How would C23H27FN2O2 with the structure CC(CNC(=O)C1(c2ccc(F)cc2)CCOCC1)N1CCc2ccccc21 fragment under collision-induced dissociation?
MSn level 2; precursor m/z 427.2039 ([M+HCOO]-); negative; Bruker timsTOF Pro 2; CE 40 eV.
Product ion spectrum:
118.0693  2; 149.0769  3 "C10H10F-"; 177.0705  6; 179.0882  100 "C11H12FO-"; 381.1976  10 "C23H26FN2O2-".
Ion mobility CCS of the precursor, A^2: 197.3
